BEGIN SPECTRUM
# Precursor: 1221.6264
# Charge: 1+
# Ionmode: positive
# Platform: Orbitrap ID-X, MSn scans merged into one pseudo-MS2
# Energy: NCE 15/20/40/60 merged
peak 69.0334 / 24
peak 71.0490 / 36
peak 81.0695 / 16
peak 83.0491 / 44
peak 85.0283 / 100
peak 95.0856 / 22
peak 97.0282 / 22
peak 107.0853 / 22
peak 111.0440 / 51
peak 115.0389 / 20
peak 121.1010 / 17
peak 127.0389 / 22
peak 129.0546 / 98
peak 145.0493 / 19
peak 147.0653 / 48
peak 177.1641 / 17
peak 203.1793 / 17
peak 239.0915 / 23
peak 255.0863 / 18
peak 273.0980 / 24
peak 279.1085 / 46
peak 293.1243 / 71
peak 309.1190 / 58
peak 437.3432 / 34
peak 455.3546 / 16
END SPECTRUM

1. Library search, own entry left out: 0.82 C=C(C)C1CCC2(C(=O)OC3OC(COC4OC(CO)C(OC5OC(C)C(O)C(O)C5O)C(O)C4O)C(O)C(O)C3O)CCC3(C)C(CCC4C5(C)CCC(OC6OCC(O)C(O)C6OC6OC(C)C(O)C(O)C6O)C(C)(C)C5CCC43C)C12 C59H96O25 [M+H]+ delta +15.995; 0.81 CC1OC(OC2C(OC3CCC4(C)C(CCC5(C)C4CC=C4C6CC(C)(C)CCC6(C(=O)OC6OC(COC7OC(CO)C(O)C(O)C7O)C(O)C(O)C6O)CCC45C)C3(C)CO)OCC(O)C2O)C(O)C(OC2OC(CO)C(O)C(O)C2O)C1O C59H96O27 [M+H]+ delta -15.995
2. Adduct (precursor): [M+H]+
3. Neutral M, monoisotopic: 1220.6190
4. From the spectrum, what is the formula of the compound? C59H96O26
5. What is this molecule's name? Anemoside B4
6. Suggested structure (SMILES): C12CCC3C4(C)CCC(OC5OCC(O)C(O)C5OC5OC(C)C(O)C(O)C5O)C(C)(CO)C4CCC3(C)C1(C)CCC1(C(=O)OC3OC(COC4OC(CO)C(OC5OC(C)C(O)C(O)C5O)C(O)C4O)C(O)C(O)C3O)CCC(C(=C)C)C21
7. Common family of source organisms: Ranunculaceae
